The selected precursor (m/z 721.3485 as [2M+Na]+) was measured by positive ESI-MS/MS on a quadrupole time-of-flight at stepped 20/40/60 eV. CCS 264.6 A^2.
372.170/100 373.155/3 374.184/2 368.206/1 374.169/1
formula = C18H24FN3O3
precursor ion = C36H48F2N6NaO6+
